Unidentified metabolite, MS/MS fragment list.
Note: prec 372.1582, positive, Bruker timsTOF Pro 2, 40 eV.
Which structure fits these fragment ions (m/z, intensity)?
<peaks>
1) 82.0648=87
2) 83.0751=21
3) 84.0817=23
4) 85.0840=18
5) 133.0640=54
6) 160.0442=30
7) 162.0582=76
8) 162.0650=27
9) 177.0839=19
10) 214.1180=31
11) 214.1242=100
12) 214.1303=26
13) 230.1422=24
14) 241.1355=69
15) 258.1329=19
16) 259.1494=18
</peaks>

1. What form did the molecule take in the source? [M+NH4]+
2. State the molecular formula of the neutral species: C16H22N2O5S
3. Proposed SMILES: CS(=O)(=O)N1CCCCC1C(=O)NCCc1cccc(C(=O)O)c1
